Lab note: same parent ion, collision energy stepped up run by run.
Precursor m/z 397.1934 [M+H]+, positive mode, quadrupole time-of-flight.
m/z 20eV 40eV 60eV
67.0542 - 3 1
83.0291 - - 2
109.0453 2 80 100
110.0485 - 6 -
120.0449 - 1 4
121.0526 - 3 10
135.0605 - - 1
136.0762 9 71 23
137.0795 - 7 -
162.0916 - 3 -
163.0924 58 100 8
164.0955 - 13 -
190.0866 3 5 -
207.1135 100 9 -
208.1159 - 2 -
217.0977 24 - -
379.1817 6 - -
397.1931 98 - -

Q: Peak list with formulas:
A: 217.0977 C12H13N2O2+, 163.0924 C11H12F+, 136.0762 C8H10NO+, 109.0453 C7H6F+
Q: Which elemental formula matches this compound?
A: C23H25FN2O3
Q: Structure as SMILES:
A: COc1ccccc1N1CCC(NC(=O)C2(c3ccc(F)cc3)CCCC2)C1=O
